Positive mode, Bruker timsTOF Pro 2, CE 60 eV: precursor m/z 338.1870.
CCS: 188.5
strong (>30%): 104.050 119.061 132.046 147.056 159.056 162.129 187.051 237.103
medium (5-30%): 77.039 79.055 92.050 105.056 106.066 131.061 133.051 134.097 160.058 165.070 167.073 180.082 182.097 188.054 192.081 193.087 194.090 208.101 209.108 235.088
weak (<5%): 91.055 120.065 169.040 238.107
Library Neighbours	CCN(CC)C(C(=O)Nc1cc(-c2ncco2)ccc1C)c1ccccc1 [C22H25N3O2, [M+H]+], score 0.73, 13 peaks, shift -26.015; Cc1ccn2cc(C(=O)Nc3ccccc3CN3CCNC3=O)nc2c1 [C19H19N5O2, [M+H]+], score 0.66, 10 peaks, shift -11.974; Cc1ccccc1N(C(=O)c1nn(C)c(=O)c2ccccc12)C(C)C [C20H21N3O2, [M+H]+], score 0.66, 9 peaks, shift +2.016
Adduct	[M+H]+
Candidate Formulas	C15H26F3N3S (-0.7 ppm), C14H29Cl2N5 (-0.8 ppm), C20H23N3O2 (+2.1 ppm), C18H22F3N3 (+9.3 ppm); 30 CHNOPSFCl formulas within 10 ppm
Formula	C20H23N3O2
Fragments	187.051 C10H7N2O2+, 159.056 C9H7N2O+, 132.046 C8H6NO+, 119.061 C7H7N2+, 104.050 C7H6N+
Groups	amide; lactam; tertiary amine; benzene ring
Smiles	CCN(CC)C(C(=O)Nc1ccc2c(c1)CC(=O)N2)c1ccccc1
